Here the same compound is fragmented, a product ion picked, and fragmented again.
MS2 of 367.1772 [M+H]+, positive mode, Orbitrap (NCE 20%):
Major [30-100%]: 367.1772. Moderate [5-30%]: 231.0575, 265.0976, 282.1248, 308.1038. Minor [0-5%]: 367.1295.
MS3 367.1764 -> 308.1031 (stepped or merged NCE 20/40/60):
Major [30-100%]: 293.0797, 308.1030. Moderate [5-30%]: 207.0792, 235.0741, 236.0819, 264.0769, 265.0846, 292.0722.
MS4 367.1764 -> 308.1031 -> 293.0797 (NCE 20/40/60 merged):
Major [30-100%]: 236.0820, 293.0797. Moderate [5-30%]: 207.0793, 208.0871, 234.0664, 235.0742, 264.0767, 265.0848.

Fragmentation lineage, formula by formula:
C20H23N4O3+ -(C3H9N)-> C17H14N3O3+ -(CH3)-> C16H11N3O3+
1. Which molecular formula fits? C20H22N4O3
2. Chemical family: Diazanaphthalenes / Benzodiazines
3. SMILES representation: O1COc2cc3c(cc21)C(c1ccc(N)cc1)=NN(C(=O)NCCC)C3C
